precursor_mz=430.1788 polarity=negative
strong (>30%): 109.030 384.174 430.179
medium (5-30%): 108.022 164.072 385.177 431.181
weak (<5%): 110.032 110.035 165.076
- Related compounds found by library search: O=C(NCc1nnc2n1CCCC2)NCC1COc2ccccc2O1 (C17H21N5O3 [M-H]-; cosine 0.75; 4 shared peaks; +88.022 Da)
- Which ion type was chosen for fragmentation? [M+HCOO]-
- Formula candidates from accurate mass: C23H28ClNO2 (-0.7 ppm), C21H24FN3O3 (+1.1 ppm), C16H27F4N3OS (-1.3 ppm), C16H28ClN7S (-2.5 ppm), C17H28F4NO2P (+3.2 ppm); 75 CHNOPSFCl formulas within 10 ppm
- Provide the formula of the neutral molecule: C21H24FN3O3
- Best-matching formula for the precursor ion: C22H25FN3O5-
- Annotate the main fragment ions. 384.174 C21H23FN3O3-, 164.072 C9H10NO2-, 109.030 C6H5O2-
- Calc. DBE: 11
- Key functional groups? aniline nitrogen, urea, benzene ring, piperidine, aryl fluoride
- Inferred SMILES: O=C(NCC1COc2ccccc2O1)NC1CCN(c2ccc(F)cc2)CC1
- Exam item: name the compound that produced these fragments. 1-[(2,3-dihydro-1,4-benzodioxin-2-yl)methyl]-3-[1-(4-fluorophenyl)piperidin-4-yl]urea
- Which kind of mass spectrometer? Bruker timsTOF Pro 2
- Collision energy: stepped 20/40/60 eV
- CCS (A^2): 211.6
